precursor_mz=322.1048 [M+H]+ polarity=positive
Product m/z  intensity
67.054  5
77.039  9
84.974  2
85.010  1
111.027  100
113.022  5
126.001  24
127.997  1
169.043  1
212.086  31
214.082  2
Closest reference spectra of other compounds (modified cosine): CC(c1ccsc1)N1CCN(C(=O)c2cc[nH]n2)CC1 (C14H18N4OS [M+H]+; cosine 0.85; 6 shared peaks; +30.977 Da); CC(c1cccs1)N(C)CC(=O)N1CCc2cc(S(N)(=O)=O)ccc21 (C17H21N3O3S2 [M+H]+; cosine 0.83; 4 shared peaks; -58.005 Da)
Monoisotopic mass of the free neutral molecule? 321.0970
Which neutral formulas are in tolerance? C11H22ClF2NO3S (-0.5 ppm), C9H18F3N3O4S (+1.6 ppm), C15H19N3OS2 (+1.8 ppm), C8H16FN9S2 (+6.6 ppm), C23H12FN (+6.7 ppm); 62 CHNOPSFCl formulas within 10 ppm
What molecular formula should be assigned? C15H19N3OS2
Main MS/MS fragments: 212.086 C9H14N3OS+; 126.001 C5H4NOS+; 111.027 C6H7S+; 67.054 C5H7+
Functional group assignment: amide, tertiary amine, piperazine, thiophene
Write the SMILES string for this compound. C1CN(C(C)c2ccsc2)CCN1C(=O)c1csnc1C
MS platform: Bruker timsTOF Pro 2
Which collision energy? 20/40/60 eV combined
Collision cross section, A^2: 177.6
